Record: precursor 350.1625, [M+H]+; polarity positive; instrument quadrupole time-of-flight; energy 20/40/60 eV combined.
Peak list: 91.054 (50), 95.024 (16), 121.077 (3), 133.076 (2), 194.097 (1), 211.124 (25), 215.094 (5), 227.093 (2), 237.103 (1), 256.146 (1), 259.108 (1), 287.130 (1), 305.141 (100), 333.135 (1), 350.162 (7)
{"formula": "C19H19N5O2", "smiles": "NC(=O)CN(Cc1ccccc1)c1cccc(NC(=O)c2cc[nH]n2)c1"}
